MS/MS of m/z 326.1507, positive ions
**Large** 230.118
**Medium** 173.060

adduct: [M+H]+
formula: C18H19N3O3
smiles: CCc1ccc2occ(C(=O)NCCCn3cccnc3=O)c2c1
instrument: Bruker timsTOF Pro 2
collision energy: 20 eV
ccs: 179.4
